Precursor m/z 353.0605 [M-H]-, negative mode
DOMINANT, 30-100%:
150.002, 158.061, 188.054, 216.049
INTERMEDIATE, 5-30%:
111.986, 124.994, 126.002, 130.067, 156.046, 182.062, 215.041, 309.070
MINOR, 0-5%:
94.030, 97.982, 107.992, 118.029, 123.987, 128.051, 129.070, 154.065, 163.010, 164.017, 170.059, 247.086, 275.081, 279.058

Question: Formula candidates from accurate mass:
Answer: C18H14N2O4S (+1.0 ppm), C17H16ClFO5 (+2.1 ppm), C11H17ClFN4O4P (+5.0 ppm), C8H13ClF2N10S (-6.8 ppm), C15H10N6O5 (-9.9 ppm); 137 CHNOPSFCl formulas within 10 ppm
Question: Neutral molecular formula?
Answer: C18H14N2O4S
Question: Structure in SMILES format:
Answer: O=C(O)C1Cc2ccccc2CN1C(=O)c1cnc(-c2ccco2)s1
Question: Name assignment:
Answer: 2-[2-(furan-2-yl)-1,3-thiazole-5-carbonyl]-1,2,3,4-tetrahydroisoquinoline-3-carboxylic acid
Question: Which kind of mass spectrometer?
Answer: Bruker timsTOF Pro 2
Question: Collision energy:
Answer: 40 eV
Question: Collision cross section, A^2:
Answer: 186.8
